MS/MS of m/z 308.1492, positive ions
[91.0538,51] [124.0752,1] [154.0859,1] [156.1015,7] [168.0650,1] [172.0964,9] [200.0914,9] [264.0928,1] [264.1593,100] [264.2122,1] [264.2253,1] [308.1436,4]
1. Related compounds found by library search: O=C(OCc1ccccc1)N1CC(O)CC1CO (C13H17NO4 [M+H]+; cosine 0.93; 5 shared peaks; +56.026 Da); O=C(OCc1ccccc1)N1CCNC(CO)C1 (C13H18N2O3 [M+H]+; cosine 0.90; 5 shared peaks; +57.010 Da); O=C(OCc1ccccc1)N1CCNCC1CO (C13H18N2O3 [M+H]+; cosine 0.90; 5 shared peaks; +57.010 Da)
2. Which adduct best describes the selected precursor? [M+H]+
3. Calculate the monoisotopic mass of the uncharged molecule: 307.1420
4. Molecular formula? C16H21NO5
5. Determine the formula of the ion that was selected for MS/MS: C16H22NO5+
6. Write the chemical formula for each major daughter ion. 264.1593 C15H22NO3+, 200.0914 C9H14NO4+, 172.0964 C8H14NO3+, 156.1015 C8H14NO2+, 91.0538 C7H7+
7. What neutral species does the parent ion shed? CO2 (carbon dioxide) to 264.1593
8. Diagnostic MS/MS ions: 91.0538 = benzyl/tropylium
9. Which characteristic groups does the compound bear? ester, alcohol, methoxy, carbamate, benzene ring, piperidine
10. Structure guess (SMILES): COC(=O)C1CCC(CO)N(C(=O)OCc2ccccc2)C1
11. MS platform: Orbitrap ID-X
12. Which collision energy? NCE 15
